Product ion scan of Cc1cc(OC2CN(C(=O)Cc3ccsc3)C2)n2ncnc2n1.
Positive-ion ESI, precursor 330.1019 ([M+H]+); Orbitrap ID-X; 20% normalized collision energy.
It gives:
intense [> 30 %]: 330.1020 / 56.0494 | moderate [5–30 %]: 151.0614 / 123.0262 / 206.1038 / 180.0479 / 189.0771 / 207.0878
